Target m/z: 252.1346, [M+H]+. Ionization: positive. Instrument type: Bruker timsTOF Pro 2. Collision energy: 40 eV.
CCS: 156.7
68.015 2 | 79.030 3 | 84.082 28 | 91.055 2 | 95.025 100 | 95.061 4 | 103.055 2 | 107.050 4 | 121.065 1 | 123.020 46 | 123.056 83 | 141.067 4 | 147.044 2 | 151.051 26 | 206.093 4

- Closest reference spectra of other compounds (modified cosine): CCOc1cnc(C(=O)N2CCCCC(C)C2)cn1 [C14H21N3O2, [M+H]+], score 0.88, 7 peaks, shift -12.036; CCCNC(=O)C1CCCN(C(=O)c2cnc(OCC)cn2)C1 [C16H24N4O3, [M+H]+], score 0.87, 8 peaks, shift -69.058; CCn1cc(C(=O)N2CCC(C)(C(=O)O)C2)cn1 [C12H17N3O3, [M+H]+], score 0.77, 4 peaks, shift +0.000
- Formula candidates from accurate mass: C12H17N3O3 (+1.3 ppm), C10H19F2N3S (+2.2 ppm), C11H22ClNO3 (-6.0 ppm), C10H14FN7 (-8.6 ppm), C12H17F4N (-9.5 ppm); 9 CHNOPSFCl formulas within 10 ppm
- What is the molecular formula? C12H17N3O3
- From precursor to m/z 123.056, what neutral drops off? C6H11NO2
- Give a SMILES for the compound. CCOc1cnc(C(=O)N2CCCC2CO)cn1
